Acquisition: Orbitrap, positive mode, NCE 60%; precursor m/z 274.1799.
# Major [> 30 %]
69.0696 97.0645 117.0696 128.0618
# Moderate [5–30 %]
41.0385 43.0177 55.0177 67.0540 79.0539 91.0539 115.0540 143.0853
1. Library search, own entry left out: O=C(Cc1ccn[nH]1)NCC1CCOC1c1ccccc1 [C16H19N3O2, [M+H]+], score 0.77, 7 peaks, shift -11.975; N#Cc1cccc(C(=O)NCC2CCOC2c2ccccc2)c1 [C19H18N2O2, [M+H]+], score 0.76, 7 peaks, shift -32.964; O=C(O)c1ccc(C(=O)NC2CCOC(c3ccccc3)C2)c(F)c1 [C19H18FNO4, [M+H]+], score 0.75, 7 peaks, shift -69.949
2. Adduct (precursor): [M+H]+
3. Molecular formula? C17H23NO2
4. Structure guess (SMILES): CC1(C)CC1C(=O)NCC1CCC(c2ccccc2)O1
